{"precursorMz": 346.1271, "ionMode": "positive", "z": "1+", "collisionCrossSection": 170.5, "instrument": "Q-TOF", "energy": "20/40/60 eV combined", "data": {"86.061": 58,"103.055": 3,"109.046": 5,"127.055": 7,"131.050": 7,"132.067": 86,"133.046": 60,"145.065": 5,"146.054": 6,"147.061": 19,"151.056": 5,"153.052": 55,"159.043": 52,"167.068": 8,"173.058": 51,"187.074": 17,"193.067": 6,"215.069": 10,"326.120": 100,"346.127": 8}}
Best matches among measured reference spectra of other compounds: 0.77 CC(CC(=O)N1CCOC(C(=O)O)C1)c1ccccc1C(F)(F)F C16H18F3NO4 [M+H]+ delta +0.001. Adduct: [M+H]+. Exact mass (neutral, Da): 345.1188. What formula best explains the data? C16H18F3NO4. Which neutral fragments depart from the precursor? FH (hydrogen fluoride) to 326.120. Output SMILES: CC(CC(=O)N1CCOCC1C(=O)O)c1ccccc1C(F)(F)F.
